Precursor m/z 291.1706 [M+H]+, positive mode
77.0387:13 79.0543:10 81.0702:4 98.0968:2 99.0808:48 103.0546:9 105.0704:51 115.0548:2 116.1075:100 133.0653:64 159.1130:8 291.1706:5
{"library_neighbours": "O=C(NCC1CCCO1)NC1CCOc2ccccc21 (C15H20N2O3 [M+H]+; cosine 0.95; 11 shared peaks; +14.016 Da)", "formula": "C16H22N2O3", "groups": "urea; benzene ring", "smiles": "c1ccc2c(c1)C(NC(=O)NC(C)C1CCCO1)CCO2", "instrument": "Bruker timsTOF Pro 2", "collision_energy": "20/40/60 eV combined", "ccs": "163.1"}
